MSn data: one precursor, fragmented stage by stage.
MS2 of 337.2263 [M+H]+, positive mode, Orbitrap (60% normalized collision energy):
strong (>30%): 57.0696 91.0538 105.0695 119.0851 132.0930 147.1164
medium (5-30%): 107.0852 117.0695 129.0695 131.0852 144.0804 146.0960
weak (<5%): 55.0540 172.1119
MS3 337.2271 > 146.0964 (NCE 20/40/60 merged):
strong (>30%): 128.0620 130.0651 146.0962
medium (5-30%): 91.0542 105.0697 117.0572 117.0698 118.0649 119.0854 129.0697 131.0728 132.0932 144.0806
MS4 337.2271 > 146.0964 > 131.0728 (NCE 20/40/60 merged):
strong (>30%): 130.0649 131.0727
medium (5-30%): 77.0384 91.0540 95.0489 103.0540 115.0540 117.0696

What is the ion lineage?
C22H29N2O+ -(C12H17NO)-> C10H12N+ -(CH3)-> C9H9N+
Formula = C22H28N2O
Smiles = CC(C=NNC(=O)Cc1ccccc1)Cc1ccc(C(C)(C)C)cc1
